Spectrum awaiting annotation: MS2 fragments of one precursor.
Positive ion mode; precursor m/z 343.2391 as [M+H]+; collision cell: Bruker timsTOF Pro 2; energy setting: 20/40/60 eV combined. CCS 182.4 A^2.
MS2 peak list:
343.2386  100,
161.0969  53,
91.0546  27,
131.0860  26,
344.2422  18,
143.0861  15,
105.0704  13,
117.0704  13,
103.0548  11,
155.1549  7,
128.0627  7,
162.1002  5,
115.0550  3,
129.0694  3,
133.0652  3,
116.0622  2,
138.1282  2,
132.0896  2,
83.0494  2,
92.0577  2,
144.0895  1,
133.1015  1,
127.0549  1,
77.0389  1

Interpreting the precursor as [M+H]+ gives M = 343.2391 - 1.0073, i.e. 342.2318 Da.
A 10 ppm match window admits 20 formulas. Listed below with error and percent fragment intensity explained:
C14H30N8S +1.2 ppm, 48%
C21H30N2O2 +3.2 ppm, 87%
C16H28F2N6 -7.4 ppm, 51%
C14H27FN8O +7.7 ppm, 77%
C26H30 -8.6 ppm, 55%
Selected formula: C21H30N2O2 (error +3.2 ppm, RDBE 8).
Working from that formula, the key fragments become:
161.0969 C11H13O+, loss of C10H18N2O
143.0861 C11H11+, loss of C10H20N2O2
131.0860 C10H11+, loss of C11H20N2O2
117.0704 C9H9+, loss of C12H22N2O2
105.0704 C8H9+, loss of C13H22N2O2
103.0548 C8H7+, loss of C13H24N2O2
91.0546 C7H7+, loss of C14H24N2O2
Fragment-to-structure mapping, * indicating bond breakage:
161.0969 *C1(c2ccccc2)CCOCC1
Final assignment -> 1-(4-phenyloxane-4-carbonyl)-4-(pyrrolidin-3-yl)piperidine, C21H30N2O2, O=C(N1CCC(C2CCNC2)CC1)C1(c2ccccc2)CCOCC1
